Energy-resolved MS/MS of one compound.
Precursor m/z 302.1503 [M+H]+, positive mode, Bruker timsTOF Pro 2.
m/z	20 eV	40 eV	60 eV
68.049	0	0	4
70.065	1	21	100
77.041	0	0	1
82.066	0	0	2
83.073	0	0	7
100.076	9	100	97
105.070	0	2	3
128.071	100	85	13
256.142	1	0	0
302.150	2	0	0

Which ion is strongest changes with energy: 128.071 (C6H10NO2+) at the low end, 70.065 (C4H8N+) at the high end.
Q: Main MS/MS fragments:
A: 128.071 C6H10NO2+, 100.076 C5H10NO+, 70.065 C4H8N+
Q: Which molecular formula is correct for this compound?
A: C16H19N3O3
Q: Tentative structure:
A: Cc1ccccc1Cc1noc(CN2CCCC2C(=O)O)n1
